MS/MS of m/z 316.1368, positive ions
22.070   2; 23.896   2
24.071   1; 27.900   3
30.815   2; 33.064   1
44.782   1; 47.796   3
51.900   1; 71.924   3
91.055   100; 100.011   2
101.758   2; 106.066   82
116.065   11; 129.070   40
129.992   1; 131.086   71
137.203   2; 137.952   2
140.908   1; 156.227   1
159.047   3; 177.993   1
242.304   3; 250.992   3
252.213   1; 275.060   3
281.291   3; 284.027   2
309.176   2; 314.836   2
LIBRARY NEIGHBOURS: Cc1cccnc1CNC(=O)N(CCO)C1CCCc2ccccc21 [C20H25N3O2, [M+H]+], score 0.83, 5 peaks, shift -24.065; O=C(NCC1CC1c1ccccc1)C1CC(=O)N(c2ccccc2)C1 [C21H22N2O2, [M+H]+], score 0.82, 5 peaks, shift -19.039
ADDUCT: [M+H]+
FORMULA: C18H21NO2S
SMILES: O=S(C)(=O)Cc1ccccc1NCC1CC1c1ccccc1
NAME: 2-(methanesulfonylmethyl)-N-[(2-phenylcyclopropyl)methyl]aniline
INSTRUMENT: Bruker timsTOF Pro 2
COLLISION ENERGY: 40 eV
CCS: 242.4
